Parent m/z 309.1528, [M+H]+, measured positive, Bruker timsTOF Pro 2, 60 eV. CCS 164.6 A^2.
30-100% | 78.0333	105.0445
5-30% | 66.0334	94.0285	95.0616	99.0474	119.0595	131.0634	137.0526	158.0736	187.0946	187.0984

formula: C15H18F2N4O
smiles: Cc1cnn(-c2cccc(N3CCC(F)(F)C(CO)C3)n2)c1
